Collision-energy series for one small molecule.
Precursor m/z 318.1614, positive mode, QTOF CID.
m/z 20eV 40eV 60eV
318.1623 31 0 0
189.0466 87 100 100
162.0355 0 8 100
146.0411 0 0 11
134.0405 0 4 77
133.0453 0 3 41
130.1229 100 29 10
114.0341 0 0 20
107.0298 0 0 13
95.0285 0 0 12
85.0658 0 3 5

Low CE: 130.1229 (C7H16NO+) most intense. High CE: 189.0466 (C10H6FN2O+) most intense.
{"adduct": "[M+H]+", "fragments": "189.0466 C10H6FN2O+; 146.0411 C9H5FN+; 130.1229 C7H16NO+; 95.0285 C6H4F+", "formula": "C17H20FN3O2", "smiles": "CCN(CC1CCCO1)C(=O)c1c[nH]nc1-c1ccccc1F"}
